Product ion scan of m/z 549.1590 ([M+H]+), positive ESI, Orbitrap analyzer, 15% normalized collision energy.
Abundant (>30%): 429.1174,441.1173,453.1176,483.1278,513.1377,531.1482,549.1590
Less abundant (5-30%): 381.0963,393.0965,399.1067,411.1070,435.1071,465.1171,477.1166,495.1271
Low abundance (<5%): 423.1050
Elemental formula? C26H28O13
Major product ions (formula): 531.1482 C26H27O12+; 441.1173 C23H21O9+; 429.1174 C22H21O9+
Assigned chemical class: Phenylpropanoids and polyketides > Flavonoids > Flavonoid glycosides
Structure, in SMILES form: O1CC(O)C(O)C(O)C1c1c(O)c(C2OC(CO)C(O)C(O)C2O)c(O)c2c(=O)cc(-c3ccccc3)oc12
Title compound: Chrysin 6-C-glucoside 8-C-arabinoside
Taxa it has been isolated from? Scutellaria baicalensis
